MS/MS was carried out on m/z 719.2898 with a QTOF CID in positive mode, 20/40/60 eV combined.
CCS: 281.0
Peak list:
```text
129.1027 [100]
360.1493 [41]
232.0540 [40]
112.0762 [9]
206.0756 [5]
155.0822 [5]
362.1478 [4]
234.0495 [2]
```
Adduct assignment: [2M+H]+. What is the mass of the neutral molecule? 359.1416. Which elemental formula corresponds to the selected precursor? C34H43N10O4S2+. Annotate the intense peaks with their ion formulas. 232.0540 C11H10N3OS+, 206.0756 C10H12N3S+, 129.1027 C6H13N2O+, 112.0762 C6H10NO+. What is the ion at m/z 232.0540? C11H10N3OS+. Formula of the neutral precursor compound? C17H21N5O2S. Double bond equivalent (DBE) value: 10. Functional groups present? lactam; urea; benzene ring. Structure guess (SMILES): Cc1cc(C)cc(-c2nnc(NC(=O)NC3CCC(=O)N(C)C3)s2)c1.
